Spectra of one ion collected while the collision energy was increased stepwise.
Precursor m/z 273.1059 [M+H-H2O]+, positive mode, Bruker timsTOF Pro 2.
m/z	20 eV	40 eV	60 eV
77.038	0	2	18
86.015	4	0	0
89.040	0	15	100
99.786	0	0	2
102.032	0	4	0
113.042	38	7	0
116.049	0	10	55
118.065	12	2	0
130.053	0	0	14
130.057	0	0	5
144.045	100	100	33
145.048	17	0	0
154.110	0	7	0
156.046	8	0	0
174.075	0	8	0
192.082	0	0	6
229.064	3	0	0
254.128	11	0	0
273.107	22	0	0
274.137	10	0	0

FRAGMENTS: 144.045 C9H6NO+; 130.053 C8H6N2+; 118.065 C8H8N+; 116.049 C8H6N+; 113.042 C6H9S+; 77.038 C6H5+
FORMULA: C15H18N2O2S
SMILES: O=C(NCC1(O)CCSCC1)c1cc2ccccc2[nH]1
